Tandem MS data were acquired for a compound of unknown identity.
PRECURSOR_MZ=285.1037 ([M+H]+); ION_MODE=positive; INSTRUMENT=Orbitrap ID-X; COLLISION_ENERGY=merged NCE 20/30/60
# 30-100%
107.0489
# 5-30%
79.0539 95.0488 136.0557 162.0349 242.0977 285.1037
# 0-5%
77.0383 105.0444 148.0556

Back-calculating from [M+H]+, 285.1037 - 1.0073 yields a neutral mass of 284.0964 Da.
Within 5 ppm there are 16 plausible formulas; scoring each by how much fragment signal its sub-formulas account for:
C17H17O2P -0.7 ppm, 75%
C7H15F2N6O2P +0.7 ppm, 99%
C16H13FN2O2 +1.1 ppm, 100%
C18H17ClO -1.3 ppm, 75%
C13H14F2N2O3 -2.9 ppm, 97%
Scoring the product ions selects C16H13FN2O2 (mass error +1.1 ppm, RDBE 11).
Taking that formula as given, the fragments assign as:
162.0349 C9H5FNO+, loss of C7H9NO
136.0557 C8H7FN+, loss of C8H7NO2
107.0489 C7H7O+, loss of C9H7FN2O
95.0488 C6H7O+, loss of C10H7FN2O
79.0539 C6H7+, loss of C10H7FN2O2
Annotated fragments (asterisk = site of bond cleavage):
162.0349 *C(=O)c1cc2cc(F)ccc2[nH]1
136.0557 *c1cc2cc(F)ccc2[nH]1
107.0489 *Cc1cccc(O)c1
95.0488 *c1cccc(O)c1
The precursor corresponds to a C16H13FN2O2 species with structure N(Cc1cccc(O)c1)C(=O)c1cc2cc(F)ccc2[nH]1.
